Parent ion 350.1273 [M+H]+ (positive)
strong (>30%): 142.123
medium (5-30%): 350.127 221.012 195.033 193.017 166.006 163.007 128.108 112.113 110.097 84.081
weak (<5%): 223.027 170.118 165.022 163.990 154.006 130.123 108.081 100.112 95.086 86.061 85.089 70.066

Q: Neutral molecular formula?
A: C17H20ClN3O3
Q: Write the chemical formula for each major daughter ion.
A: 193.017 C9H6ClN2O+; 142.123 C8H16NO+; 112.113 C7H14N+
Q: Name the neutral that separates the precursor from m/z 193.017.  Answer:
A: C8H15NO2
Q: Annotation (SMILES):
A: CC1CN(C(=O)Cn2cnc3c(Cl)cccc3c2=O)CC(C)(C)O1
Q: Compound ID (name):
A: 8-chloro-3-[2-oxo-2-(2,2,6-trimethylmorpholin-4-yl)ethyl]-3,4-dihydroquinazolin-4-one
Q: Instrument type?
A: Bruker timsTOF Pro 2
Q: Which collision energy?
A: 40 eV
Q: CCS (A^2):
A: 184.0
